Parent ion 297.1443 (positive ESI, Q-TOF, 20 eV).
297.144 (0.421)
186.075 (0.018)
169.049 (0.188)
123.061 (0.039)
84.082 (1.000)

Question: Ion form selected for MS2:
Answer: [M+H]+
Question: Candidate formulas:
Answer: C12H22F2N2O2S (+0.1 ppm), C8H21N6O4P (+2.8 ppm), C15H21FN2OS (+3.9 ppm), C12H25O6P (-6.3 ppm); 31 CHNOPSFCl formulas within 10 ppm
Question: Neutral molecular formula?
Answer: C15H21FN2OS
Question: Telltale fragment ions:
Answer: 84.082 = tetrahydropyridinium (piperidine type)
Question: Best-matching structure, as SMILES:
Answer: CSCc1cc(F)ccc1CNC(=O)C1CCCCN1
